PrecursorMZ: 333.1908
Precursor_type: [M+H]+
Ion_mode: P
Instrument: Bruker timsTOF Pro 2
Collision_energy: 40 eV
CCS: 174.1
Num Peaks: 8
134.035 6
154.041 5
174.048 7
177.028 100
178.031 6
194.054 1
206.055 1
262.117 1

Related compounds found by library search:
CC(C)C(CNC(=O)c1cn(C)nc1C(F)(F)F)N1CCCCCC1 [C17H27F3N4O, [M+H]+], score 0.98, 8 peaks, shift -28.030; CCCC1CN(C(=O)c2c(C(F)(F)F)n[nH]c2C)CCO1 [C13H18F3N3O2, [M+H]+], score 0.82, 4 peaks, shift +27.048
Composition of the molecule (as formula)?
C15H23F3N4O
Interpreted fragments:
177.028 C6H4F3N2O+, 174.048 C6H6F2N3O+, 154.041 C6H5FN3O+, 134.035 C6H4N3O+
Structure, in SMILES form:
CC(C)C(CNC(=O)c1cn(C)nc1C(F)(F)F)N1CCCC1
